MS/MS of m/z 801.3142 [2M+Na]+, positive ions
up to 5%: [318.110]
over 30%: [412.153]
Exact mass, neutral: 389.1627. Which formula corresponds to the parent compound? C24H23NO4. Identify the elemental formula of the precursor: C48H46N2NaO8+. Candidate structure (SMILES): c1ccc(COc2ccccc2)c(C(=O)N(C)CC2COc3ccccc3O2)c1. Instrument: Bruker timsTOF Pro 2. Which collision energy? 20/40/60 eV combined. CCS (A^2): 263.4.
